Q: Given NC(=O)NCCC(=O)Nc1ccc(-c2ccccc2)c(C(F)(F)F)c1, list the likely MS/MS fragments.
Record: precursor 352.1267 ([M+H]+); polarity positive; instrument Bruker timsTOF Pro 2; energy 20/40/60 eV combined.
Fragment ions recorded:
**abundant (30-100%)** 115.051 [C4H7N2O2+]	238.084 [C13H11F3N+]	335.100 [C17H14F3N2O2+]
**less abundant (5-30%)** 70.029 [C3H4NO+]	72.045 [C3H6NO+]	73.040 [C2H5N2O+]	98.024 [C4H4NO2+]	169.090	198.072 [C10H10F2NO+]	201.052 [C13H7F2+]	209.058	236.068 [C13H9F3N+]	309.121 [C16H16F3N2O+]
**low abundance (0-5%)** 152.062	189.052	216.063 [C10H9F3NO+]	218.079 [C10H11F3NO+]	262.083 [C15H11F3N+]	264.061	292.095 [C16H13F3NO+]
CCS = 188.0
